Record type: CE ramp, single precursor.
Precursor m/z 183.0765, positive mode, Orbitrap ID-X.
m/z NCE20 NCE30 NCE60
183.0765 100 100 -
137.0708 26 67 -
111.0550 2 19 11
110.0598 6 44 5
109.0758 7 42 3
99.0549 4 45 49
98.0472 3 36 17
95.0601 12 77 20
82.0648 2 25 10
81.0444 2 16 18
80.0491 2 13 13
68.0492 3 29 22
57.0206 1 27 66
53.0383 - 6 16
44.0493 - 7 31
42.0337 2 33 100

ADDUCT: [M+H]+
FORMULA: C8H10N2O3
SMILES: c1(OC2(C(=O)O)CC2)cnn(C)c1
